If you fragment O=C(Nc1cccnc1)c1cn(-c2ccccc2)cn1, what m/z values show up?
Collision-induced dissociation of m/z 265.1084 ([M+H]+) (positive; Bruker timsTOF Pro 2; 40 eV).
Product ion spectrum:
peak_mz = { 171.0564, 145.0770, 143.0613, 121.0403, 118.0660, 117.0574, 116.0501, 104.0499, 96.0446, 91.0546 };
height = { 100.0, 94.1, 6.0, 60.7, 16.1, 4.4, 11.7, 15.5, 4.6, 12.4 };
Ion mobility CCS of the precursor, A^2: 165.8
